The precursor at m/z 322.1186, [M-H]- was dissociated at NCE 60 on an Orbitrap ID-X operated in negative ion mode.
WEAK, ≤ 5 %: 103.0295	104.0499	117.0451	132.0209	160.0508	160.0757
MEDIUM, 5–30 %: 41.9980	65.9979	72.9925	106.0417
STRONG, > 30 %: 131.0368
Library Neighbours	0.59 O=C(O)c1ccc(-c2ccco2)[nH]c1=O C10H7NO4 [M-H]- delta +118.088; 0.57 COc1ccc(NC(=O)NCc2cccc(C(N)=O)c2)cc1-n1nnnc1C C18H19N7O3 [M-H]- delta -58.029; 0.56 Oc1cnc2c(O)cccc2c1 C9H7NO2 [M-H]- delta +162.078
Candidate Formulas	C12H18N7O2P (-0.3 ppm), C13H26ClN3S2 (+0.6 ppm), C18H17N3O3 (-3.5 ppm); 21 CHNOPSFCl formulas within 5 ppm
Formula	C18H17N3O3
Fragments	131.0368 C8H5NO-, 65.9979 C3NO-, 41.9980 CNO-
Rdbe	12
Smiles	CCOc1ccc(CC(=O)Nc2cc(-c3cccnc3)no2)cc1
Name	2-(4-ETHOXYPHENYL)-N-[3-(PYRIDIN-3-YL)-1,2-OXAZOL-5-YL]ACETAMIDE
